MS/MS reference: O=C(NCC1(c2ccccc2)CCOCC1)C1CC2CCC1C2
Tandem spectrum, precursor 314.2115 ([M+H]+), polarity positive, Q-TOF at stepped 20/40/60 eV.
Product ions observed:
strong (>30%): 95.086 [C7H11+] 192.139 [C12H18NO+] 314.212 [C20H28NO2+]
medium (5-30%): 67.055 [C5H7+] 91.055 [C7H7+] 123.082 [C8H11O+] 129.071 [C10H9+] 157.102 [C12H13+]
weak (<5%): 93.071 [C7H9+] 131.086 [C10H11+] 140.108 [C8H14NO+] 175.112 [C12H15O+]
